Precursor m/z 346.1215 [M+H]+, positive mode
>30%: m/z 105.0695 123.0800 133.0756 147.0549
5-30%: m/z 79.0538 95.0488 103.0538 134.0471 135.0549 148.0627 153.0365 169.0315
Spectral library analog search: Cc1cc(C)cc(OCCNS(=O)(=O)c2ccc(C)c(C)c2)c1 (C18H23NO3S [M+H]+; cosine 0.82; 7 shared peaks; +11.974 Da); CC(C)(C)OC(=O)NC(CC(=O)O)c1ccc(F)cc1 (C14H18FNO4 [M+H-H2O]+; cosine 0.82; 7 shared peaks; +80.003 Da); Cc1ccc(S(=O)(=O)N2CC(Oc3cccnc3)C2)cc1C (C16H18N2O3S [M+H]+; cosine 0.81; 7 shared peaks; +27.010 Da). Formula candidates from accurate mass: C17H19N3O3S (-1.4 ppm), C10H16FN9O2S (+3.1 ppm), C25H15NO (-3.3 ppm); 36 CHNOPSFCl formulas within 5 ppm. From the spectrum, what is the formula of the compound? C17H19N3O3S. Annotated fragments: 148.0627 C8H8N2O+; 147.0549 C8H7N2O+; 134.0471 C7H6N2O+; 133.0756 C8H9N2+; 105.0695 C8H9+. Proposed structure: Cc1ccc(S(=O)(=O)NCCn2cc(-c3ccco3)cn2)cc1C. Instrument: Orbitrap ID-X. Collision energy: NCE 60%.
